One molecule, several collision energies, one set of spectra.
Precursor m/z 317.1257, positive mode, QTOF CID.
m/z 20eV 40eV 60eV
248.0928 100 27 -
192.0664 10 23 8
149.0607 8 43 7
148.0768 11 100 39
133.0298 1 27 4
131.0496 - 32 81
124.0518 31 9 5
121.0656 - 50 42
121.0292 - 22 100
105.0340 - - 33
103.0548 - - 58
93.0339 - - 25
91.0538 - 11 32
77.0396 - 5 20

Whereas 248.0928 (C13H14NO4+) is the most intense fragment under gentle conditions, 121.0292 (C7H5O2+) prevails under harsh ones.
What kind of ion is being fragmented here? [M+H]+. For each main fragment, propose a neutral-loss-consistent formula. 248.0928 C13H14NO4+; 192.0664 C10H10NO3+; 149.0607 C9H9O2+; 148.0768 C9H10NO+; 133.0298 C8H5O2+; 131.0496 C9H7O+; 124.0518 C5H6N3O+; 121.0656 C8H9O+. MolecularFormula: C15H16N4O4. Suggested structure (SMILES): O=C(O)C1c2ccccc2OCCN1C(=O)CCn1ccnn1. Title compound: 4-[3-(1H-1,2,3-triazol-1-yl)propanoyl]-2,3,4,5-tetrahydro-1,4-benzoxazepine-5-carboxylic acid.
